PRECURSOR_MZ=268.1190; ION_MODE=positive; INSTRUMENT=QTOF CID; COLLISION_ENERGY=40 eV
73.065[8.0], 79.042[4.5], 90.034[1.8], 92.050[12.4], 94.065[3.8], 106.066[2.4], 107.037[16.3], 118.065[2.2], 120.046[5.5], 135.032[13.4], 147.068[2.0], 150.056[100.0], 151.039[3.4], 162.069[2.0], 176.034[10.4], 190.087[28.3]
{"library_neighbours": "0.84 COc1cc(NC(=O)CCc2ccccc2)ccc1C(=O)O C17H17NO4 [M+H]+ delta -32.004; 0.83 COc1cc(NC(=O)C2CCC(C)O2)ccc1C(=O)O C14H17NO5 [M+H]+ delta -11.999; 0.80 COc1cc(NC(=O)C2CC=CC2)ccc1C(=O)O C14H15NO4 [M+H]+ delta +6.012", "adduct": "[M+H]+", "candidate_formulas": "C14H13N5O (-1.1 ppm), C6H15ClFN9 (-2.1 ppm), C13H17NO5 (+3.9 ppm), C8H18ClN5O3 (+7.1 ppm), C12H18N3O2P (-7.3 ppm); 16 CHNOPSFCl formulas within 10 ppm", "formula": "C13H17NO5", "fragments": "190.087 C11H12NO2+; 150.056 C8H8NO2+; 107.037 C6H5NO+", "smiles": "CCC(OC)C(=O)Nc1ccc(C(=O)O)c(OC)c1", "name": "2-methoxy-4-(2-methoxybutanamido)benzoic acid"}
